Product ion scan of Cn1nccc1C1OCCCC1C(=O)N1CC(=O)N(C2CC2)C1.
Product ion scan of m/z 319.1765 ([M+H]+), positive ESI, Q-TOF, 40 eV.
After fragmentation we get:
70.065; 49
95.061; 100
108.081; 20
109.040; 36
121.077; 34
133.076; 41
147.092; 42
149.108; 75
165.103; 24
193.097; 47
205.097; 25
222.124; 38
Collision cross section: 180.0
